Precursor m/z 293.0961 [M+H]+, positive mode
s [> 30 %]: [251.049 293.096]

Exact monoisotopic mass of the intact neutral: 292.0882. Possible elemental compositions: C14H16N2O3S (+2.3 ppm), C16H14F2O3 (-7.8 ppm), C8H16ClF3N4O2 (-8.8 ppm); 46 CHNOPSFCl formulas within 10 ppm. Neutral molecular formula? C14H16N2O3S. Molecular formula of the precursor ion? C14H17N2O3S+. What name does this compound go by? propan-2-yl 4-methyl-2-oxo-6-thia-1,8-diazatricyclo[7.3.0.0,3,7]dodeca-3(7),4,8-triene-5-carboxylate. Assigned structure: Cc1c(C(=O)OC(C)C)sc2nc3n(c(=O)c12)CCC3. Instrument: Bruker timsTOF Pro 2. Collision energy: 20 eV. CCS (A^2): 167.7.
